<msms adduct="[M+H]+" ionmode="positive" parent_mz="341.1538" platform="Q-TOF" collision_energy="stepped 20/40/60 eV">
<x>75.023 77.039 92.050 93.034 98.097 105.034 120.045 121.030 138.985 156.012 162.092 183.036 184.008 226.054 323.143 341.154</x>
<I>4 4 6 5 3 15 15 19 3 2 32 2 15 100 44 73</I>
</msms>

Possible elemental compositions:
C16H24N2O4S (+2.5 ppm), C9H21FN8O3S (+7.0 ppm), C16H27ClF2OS (+7.7 ppm); 59 CHNOPSFCl formulas within 10 ppm
Formula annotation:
C16H24N2O4S
Give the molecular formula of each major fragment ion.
323.143 C16H23N2O3S+; 226.054 C10H12NO3S+; 184.008 C7H6NO3S+; 162.092 C10H12NO+; 120.045 C7H6NO+; 105.034 C7H5O+; 93.034 C6H5O+; 92.050 C6H6N+
Detected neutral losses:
H2O (water) to 323.143
Can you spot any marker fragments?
105.034 = benzoyl; 77.039 = phenyl
Give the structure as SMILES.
CC(C)NS(=O)(=O)c1ccc(C(=O)N2CCC(C)C(O)C2)cc1
Compound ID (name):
4-(3-hydroxy-4-methylpiperidine-1-carbonyl)-N-(propan-2-yl)benzene-1-sulfonamide
